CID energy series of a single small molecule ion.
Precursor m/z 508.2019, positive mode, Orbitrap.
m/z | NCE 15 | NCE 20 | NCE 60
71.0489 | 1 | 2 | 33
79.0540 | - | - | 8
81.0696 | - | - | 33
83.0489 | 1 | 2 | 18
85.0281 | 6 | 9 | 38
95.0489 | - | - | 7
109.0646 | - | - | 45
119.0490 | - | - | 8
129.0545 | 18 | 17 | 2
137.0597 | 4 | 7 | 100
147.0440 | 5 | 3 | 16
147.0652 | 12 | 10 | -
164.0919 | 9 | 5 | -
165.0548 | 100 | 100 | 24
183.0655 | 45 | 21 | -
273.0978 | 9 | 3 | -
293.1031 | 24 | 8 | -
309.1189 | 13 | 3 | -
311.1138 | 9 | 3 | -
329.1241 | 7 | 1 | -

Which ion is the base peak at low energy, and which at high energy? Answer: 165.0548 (C9H9O3+) and 137.0597 (C8H9O2+), respectively.
Precursor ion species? [M+NH4]+. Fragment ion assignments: 309.1189 C12H21O9+, 293.1031 C15H17O6+, 183.0655 C9H11O4+, 165.0548 C9H9O3+, 147.0652 C6H11O4+, 147.0440 C9H7O2+, 137.0597 C8H9O2+, 129.0545 C6H9O3+. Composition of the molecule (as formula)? C21H30O13. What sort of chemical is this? Prenol lipids / Terpene glycosides. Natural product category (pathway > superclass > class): Terpenoids / Monoterpenoids / Iridoids monoterpenoids. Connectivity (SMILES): CC1=CC(=O)C2(OC3OC(C)C(O)C(O)C3O)C=COC(OC3OC(CO)C(O)C(O)C3O)C12. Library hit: Teucardoside.
